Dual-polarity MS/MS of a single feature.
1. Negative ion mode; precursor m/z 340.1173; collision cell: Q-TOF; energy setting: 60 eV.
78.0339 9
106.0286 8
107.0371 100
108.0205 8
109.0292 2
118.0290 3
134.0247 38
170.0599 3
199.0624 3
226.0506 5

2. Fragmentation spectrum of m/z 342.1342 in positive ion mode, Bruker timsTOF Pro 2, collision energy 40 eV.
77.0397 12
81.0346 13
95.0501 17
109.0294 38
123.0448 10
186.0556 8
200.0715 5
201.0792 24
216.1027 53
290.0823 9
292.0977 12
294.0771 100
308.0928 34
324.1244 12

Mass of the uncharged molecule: 341.1246 from 340.1173 as [M-H]-, 341.1269 from 342.1342 as [M+H]+.
Neutral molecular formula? C19H19NO5
Which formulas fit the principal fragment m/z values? from the [M-H]- precursor, 226.0506 C13H8NO3-; 134.0247 C7H4NO2-; 108.0205 C6H4O2-; 106.0286 C6H4NO-; 78.0339 C5H4N-
Assigned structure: COc1ccccc1Oc1ccc(NC(=O)C2(C(=O)O)CC2C)cc1
